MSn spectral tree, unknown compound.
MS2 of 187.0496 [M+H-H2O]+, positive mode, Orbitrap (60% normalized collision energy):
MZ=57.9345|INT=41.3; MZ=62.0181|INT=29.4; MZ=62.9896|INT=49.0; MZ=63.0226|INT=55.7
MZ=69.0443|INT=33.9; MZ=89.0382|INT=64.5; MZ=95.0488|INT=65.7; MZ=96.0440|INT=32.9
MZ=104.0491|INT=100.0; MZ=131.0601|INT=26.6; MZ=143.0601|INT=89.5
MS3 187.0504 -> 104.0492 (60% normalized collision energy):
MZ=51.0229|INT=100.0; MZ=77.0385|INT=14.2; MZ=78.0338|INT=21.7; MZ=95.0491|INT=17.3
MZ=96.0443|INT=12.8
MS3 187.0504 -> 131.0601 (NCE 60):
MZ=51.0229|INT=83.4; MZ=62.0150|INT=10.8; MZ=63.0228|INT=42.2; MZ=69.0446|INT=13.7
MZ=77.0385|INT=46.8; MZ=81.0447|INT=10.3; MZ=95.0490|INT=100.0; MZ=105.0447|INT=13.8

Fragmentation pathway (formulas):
C10H7N2O2+ -(C2O2)-> C8H7N2+
Formula: C10H8N2O3
Smiles: O=C(O)c1cc(-n2ccnc2)ccc1O
